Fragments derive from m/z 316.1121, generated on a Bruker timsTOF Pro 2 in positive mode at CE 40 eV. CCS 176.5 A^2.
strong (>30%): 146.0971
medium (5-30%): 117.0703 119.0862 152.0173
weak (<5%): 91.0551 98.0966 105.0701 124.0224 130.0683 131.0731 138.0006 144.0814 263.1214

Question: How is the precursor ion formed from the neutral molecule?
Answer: [M+H]+
Question: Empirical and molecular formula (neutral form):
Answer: C16H17N3O2S
Question: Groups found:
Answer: amide, tertiary amine, benzene ring, thiophene
Question: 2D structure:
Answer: NC(=O)c1ccsc1NC(=O)CN1CCc2ccccc2C1
